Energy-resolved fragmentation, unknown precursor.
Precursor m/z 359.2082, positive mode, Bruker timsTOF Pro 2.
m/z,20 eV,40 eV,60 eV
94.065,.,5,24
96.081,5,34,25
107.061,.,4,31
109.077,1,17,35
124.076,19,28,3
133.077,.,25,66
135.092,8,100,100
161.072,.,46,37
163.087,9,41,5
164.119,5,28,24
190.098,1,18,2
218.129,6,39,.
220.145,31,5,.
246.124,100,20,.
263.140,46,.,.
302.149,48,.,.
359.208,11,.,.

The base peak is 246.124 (C13H16N3O2+) when the collision energy is low and 135.092 (C8H11N2+) when it is high.
1. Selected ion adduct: [M+H]+
2. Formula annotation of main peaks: 302.149 C16H20N3O3+; 263.140 C14H19N2O3+; 246.124 C13H16N3O2+; 220.145 C12H18N3O+; 218.129 C12H16N3O+; 190.098 C10H12N3O+; 164.119 C9H14N3+; 163.087 C9H11N2O+
3. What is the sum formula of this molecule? C19H26N4O3
4. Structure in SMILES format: O1CCC=C(CNC(=O)C2CC(=O)N(C3CC3)C2c2cnn(C)c2C)C1
